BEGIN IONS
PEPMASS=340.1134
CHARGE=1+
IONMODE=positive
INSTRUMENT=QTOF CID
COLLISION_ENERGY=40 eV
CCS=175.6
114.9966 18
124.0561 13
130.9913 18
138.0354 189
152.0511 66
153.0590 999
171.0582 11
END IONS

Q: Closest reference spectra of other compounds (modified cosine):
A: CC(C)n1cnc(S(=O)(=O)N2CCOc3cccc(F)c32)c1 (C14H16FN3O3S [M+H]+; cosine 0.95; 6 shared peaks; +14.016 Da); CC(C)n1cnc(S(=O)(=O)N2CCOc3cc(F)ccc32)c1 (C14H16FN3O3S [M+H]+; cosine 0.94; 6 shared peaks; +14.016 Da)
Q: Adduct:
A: [M+H]+
Q: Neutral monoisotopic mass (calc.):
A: 339.1053
Q: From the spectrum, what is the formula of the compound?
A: C15H18FN3O3S
Q: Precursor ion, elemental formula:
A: C15H19FN3O3S+
Q: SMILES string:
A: O1CCN(S(=O)(=O)c2cn(C(C)CC)cn2)c2c(F)cccc21
